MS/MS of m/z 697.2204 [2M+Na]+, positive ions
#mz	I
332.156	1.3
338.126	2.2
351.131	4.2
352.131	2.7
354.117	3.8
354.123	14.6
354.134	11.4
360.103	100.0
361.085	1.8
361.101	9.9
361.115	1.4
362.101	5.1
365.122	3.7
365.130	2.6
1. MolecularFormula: C17H20FNO3S
2. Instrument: Bruker timsTOF Pro 2
3. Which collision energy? 20 eV
4. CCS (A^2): 250.2
